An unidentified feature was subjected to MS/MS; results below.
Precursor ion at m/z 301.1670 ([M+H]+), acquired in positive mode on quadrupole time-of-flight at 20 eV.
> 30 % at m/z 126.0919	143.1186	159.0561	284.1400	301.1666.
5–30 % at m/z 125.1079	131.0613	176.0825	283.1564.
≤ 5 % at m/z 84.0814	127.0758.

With [M+H]+ as the ion type, we get M = 301.1670 - 1.0073 = 300.1597.
25 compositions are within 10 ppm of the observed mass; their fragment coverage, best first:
C16H20N4O2 +3.7 ppm, 100%
C9H17FN10O +8.8 ppm, 76%
C11H20F4N4O +8.0 ppm, 69%
C16H20N4O2 was retained as the molecular formula: +3.7 ppm, RDBE 9, best fragment agreement.
Assign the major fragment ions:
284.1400 C16H18N3O2+, loss of ammonia (H3N)
283.1564 C16H19N4O+, loss of water (H2O)
159.0561 C9H7N2O+, loss of C7H14N2O
143.1186 C7H15N2O+, loss of C9H6N2O
131.0613 C8H7N2+, loss of C8H14N2O2
126.0919 C7H12NO+, loss of C9H9N3O
125.1079 C7H13N2+, loss of C9H8N2O2
The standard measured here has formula C16H20N4O2 and structure CC1(C)NC(=O)CCC1NC(=O)Cc1ccc2cn[nH]c2c1.
